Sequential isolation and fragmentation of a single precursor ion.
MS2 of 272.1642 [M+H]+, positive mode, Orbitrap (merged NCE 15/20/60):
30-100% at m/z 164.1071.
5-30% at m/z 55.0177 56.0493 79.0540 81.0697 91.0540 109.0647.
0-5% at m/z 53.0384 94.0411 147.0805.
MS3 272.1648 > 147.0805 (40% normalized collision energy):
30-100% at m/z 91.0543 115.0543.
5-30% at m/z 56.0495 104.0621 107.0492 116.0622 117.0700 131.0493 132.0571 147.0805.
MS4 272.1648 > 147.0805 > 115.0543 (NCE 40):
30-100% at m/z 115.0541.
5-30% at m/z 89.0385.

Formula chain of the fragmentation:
C17H22NO2+ -(C7H11NO)-> C10H11O+ -(CH4O)-> C9H7+
- Elemental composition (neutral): C17H21NO2
- Annotated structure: c1cc(C2(NC(=O)C3CC3C3CC3)CC2)ccc1OC
